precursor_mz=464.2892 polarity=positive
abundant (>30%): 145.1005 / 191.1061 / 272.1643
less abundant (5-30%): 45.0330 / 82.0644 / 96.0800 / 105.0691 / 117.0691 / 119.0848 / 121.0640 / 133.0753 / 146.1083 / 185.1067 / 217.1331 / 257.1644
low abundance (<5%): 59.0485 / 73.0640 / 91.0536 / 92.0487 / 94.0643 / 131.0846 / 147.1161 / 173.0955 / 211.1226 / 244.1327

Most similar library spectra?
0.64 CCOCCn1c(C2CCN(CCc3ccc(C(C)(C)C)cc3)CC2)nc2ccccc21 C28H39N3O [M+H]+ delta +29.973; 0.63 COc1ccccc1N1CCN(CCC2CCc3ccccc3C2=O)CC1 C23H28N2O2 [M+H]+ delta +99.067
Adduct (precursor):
[M+H]+
Possible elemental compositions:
C21H34FN9O2 (-0.1 ppm), C24H33N9O (+2.4 ppm), C28H37N3O3 (-3.4 ppm), C22H43FN3O2PS (+4.7 ppm); 36 CHNOPSFCl formulas within 5 ppm
Molecular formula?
C28H37N3O3
SMILES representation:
CCOCCn1c(C2CCN(CCc3ccc(C(C)(C)C(=O)O)cc3)CC2)nc2ccccc21
Identify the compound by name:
Bilastine
Instrument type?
Orbitrap ID-X
Energy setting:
NCE 60%
